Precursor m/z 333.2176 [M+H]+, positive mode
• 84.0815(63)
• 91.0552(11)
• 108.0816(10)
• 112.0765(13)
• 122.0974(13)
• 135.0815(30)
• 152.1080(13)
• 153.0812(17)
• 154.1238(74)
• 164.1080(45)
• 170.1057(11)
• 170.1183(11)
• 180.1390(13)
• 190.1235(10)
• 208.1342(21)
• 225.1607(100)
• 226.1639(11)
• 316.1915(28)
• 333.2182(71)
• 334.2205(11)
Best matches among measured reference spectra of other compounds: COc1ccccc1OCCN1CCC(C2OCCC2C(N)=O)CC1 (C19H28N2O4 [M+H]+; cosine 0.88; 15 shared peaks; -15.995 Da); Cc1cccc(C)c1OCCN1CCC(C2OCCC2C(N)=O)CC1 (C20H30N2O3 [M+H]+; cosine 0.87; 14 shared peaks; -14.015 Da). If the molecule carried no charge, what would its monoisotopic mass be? 332.2100. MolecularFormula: C19H28N2O3. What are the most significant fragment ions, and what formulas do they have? 316.1915 C19H26NO3+; 225.1607 C12H21N2O2+; 208.1342 C12H18NO2+; 164.1080 C10H14NO+; 154.1238 C9H16NO+; 153.0812 C8H11NO2+; 135.0815 C9H11O+; 84.0815 C5H10N+. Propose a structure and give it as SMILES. Cc1ccccc1OCCN1CCC(C2OCCC2C(N)=O)CC1. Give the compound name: (2R,3S)-2-{1-[2-(2-methylphenoxy)ethyl]piperidin-4-yl}oxolane-3-carboxamide. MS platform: Bruker timsTOF Pro 2. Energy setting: 40 eV. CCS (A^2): 181.3.
